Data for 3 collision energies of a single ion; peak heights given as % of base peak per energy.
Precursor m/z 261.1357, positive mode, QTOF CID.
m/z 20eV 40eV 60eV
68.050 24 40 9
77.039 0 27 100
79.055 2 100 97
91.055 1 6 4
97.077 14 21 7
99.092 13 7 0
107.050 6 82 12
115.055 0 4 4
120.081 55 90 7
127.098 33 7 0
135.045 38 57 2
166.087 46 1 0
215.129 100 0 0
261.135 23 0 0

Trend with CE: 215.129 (C12H15N4+) dominant early, 77.039 (C6H5+) dominant late.
Q: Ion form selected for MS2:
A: [M+H]+
Q: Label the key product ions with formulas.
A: 215.129 C12H15N4+, 166.087 C9H12NO2+, 135.045 C8H7O2+, 127.098 C5H11N4+, 120.081 C8H10N+, 107.050 C7H7O+, 79.055 C6H7+, 77.039 C6H5+
Q: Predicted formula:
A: C13H16N4O2
Q: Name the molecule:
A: 2-{methyl[(1-methyl-1H-1,2,3-triazol-4-yl)methyl]amino}-2-phenylacetic acid
Q: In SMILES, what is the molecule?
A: CN(Cc1cn(C)nn1)C(C(=O)O)c1ccccc1
